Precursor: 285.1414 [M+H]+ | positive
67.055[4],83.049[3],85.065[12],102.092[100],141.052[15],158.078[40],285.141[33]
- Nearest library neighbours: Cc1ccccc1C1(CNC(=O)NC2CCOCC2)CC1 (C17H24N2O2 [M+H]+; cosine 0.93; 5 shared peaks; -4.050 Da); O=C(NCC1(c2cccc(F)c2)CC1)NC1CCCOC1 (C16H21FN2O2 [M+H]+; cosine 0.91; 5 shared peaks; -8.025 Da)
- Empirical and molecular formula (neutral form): C14H18F2N2O2
- Neutral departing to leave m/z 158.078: C6H9NO2
- Top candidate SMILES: O=C(NCCc1cc(F)ccc1F)NCC1CCOC1
- Instrument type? Bruker timsTOF Pro 2
- Collision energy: 20 eV
- CCS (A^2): 161.1
